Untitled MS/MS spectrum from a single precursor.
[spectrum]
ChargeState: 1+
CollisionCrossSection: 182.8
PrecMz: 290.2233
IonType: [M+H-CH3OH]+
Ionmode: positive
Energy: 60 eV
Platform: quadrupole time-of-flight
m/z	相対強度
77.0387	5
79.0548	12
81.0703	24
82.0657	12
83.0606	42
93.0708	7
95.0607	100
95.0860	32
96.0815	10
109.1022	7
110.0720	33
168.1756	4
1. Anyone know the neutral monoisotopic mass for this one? 321.2416
2. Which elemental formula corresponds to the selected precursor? C17H28N3O+
3. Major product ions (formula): 110.0720 C5H8N3+, 95.0607 C5H7N2+, 83.0606 C4H7N2+
4. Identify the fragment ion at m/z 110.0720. C5H8N3+
5. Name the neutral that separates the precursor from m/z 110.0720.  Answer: C12H20O
6. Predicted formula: C18H31N3O2
7. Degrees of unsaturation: 5
8. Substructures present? amide, methoxy, pyrazole
9. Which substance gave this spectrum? 2-methoxy-2-(1-methyl-1H-pyrazol-4-yl)-N-[4-(2-methylbutan-2-yl)cyclohexyl]acetamide
10. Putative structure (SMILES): CCC(C)(C)C1CCC(NC(=O)C(OC)c2cnn(C)c2)CC1
